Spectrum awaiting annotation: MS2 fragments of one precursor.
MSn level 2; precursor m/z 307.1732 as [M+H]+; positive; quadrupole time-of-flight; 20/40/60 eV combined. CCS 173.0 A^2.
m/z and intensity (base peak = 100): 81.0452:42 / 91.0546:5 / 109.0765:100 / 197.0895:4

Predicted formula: C16H20F2N4. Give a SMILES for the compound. CCn1cc(CNC2CCN(c3c(F)cccc3F)C2)cn1.
